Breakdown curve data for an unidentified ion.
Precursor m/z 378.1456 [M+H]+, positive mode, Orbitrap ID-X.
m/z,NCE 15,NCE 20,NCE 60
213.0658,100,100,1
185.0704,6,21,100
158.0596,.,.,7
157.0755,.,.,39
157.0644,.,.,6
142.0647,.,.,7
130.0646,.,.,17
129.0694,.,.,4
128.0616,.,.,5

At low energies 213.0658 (C12H9N2O2+) dominates the spectrum; 185.0704 (C11H9N2O+) does so at high energies.
- Composition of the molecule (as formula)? C21H19N3O4
- Deduced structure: c1ccccc1-c1ccc(=O)n(CC(=O)NC(Cc2ccccc2)C(=O)O)n1
